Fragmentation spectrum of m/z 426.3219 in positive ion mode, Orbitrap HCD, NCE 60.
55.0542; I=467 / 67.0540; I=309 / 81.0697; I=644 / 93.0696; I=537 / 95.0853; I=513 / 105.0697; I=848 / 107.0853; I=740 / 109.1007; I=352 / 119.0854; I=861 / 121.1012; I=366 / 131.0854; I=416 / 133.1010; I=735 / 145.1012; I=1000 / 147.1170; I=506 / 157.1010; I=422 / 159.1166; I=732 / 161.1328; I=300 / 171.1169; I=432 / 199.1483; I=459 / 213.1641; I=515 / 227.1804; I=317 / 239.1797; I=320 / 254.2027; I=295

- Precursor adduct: [M+NH4]+
- Neutral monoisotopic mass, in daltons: 408.2876
- Formula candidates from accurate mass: C25H44S2 (-0.9 ppm), C15H34F2N10O (-1.1 ppm), C24H40O5 (+1.2 ppm), C18H33FN10 (+1.7 ppm), C18H41N4O4P (+3.8 ppm); 15 CHNOPSFCl formulas within 5 ppm
- What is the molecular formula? C24H40O5
- Determine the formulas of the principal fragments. 145.1012 C11H13+; 133.1010 C10H13+; 119.0854 C9H11+; 107.0853 C8H11+; 105.0697 C8H9+
- Ring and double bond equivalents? 5
- SMILES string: CC(CCC(=O)O)C1CCC2C3C(O)CC4CC(O)CCC4(C)C3CC(O)C12C
- Taxa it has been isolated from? Homo sapiens, Caenorhabditis elegans
